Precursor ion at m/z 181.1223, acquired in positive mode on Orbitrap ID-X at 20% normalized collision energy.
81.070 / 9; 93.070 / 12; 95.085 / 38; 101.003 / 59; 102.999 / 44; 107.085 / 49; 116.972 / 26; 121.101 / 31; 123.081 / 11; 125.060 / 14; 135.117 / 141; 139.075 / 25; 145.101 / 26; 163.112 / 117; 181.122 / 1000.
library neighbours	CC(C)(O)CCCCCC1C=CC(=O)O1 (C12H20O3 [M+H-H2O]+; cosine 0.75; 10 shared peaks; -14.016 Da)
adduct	[M+H]+
neutral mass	180.1150
formula	C11H16O2
precursor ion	C11H17O2+
class	Benzofurans
name	Dihydroactinidiolide
smiles	CC1(C)CCCC2(C)OC(=O)C=C12
reported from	Nicotiana tabacum, Vitis vinifera and 4 more
